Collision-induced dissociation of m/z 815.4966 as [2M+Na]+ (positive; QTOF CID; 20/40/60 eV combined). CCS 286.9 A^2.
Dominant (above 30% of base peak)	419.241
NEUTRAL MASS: 396.2525
FORMULA: C23H32N4O2
PRECURSOR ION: C46H64N8NaO4+
